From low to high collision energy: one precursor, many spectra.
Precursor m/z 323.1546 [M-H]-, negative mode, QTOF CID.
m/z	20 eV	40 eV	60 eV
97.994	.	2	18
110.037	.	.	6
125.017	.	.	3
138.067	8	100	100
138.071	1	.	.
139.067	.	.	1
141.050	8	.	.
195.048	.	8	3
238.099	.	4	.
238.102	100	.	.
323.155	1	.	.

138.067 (C6H8N3O-) becomes the base peak at high energy, while 238.102 (C11H16N3OS-) holds that role at low energy.
{"formula": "C15H24N4O2S", "smiles": "C1(C(=O)Nc2ncc(C(C)C)s2)CCCN1C(=O)NC(C)C"}
